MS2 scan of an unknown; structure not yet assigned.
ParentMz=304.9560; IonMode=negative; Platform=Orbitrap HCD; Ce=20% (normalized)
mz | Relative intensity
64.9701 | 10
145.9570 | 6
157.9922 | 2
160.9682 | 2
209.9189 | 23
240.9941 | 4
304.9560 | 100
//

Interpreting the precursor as [M-H]- gives M = 304.9560 + 1.0073, i.e. 305.9633 Da.
5 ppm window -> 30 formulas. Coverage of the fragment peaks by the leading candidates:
C10H8Cl2N2O3S 0.0 ppm, 100%
C9H8ClN2O4PS +0.6 ppm, 100%
C8H4ClFN4O4S +2.3 ppm, 100%
C6H9ClFN2O5PS -3.1 ppm, 100%
C7H9Cl2FN2O4S -3.7 ppm, 100%
Coverage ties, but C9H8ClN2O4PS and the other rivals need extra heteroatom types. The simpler C10H8Cl2N2O3S is right (0.0 ppm; RDBE 7).
Breaking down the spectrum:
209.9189 C5H2Cl2NO2S-, loss of C5H5NO
145.9570 C5H2Cl2N-, loss of C5H5NO3S
64.9701 HO2S-, loss of C10H6Cl2N2O
So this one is 5,6-dichloro-N-(furan-2-ylmethyl)pyridine-3-sulfonamide, C10H8Cl2N2O3S, with SMILES O=S(=O)(NCc1ccco1)c1cnc(Cl)c(Cl)c1.
